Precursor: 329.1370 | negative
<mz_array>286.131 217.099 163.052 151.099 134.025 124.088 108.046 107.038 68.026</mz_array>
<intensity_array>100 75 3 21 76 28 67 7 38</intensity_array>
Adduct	[M-H]-
Neutral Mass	330.1440
Formula	C15H18N6O3
Precursor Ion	C15H17N6O3-
Fragments	286.131 C14H16N5O2-; 217.099 C12H13N2O2-; 134.025 C7H4NO2-
Smiles	NC(=O)c1ncn(C2CCCN(C(=O)Cc3cncc(O)c3)C2)n1
Instrument	Bruker timsTOF Pro 2
Collision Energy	40 eV
Ccs	169.4
